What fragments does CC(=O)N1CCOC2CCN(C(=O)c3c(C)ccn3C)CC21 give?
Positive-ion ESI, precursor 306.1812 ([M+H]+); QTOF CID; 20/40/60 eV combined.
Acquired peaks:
77.039,2(C6H5+) 93.057,2(C6H7N+) 94.066,6(C6H8N+) 122.061,100(C7H8NO+) 169.098,4(C8H13N2O2+) 211.108,10(C10H15N2O3+) 306.181,3(C16H24N3O3+)
